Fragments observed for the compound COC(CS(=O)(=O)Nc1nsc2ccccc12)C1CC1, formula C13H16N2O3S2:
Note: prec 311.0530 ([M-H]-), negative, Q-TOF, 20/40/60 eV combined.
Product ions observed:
* 102.036 : 289
* 115.030 : 47
* 117.046 : 32
* 120.999 : 47
* 148.010 : 530
* 211.972 : 47
* 279.027 : 155
* 311.054 : 999
